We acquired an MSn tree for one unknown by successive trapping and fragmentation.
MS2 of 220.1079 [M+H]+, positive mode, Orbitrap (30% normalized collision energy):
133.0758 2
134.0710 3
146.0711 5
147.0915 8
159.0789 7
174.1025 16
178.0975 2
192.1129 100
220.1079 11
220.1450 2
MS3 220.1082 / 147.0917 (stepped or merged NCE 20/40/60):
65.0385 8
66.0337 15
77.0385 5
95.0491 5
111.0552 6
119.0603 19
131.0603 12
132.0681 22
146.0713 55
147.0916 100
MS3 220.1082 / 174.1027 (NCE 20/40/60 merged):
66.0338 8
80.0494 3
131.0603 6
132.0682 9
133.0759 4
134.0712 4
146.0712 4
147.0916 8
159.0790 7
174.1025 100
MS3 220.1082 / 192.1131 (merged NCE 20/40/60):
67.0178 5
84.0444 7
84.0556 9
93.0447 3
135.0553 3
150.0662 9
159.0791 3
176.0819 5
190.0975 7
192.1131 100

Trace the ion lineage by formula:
C11H14N3O2+, minus CH2O2 gives C10H12N3+
C11H14N3O2+, minus CO gives C10H14N3O+
Q: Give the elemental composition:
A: C11H13N3O2
Q: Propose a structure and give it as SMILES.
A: Cc1cc(C(=O)O)nc2c(C(C)C)cnn12
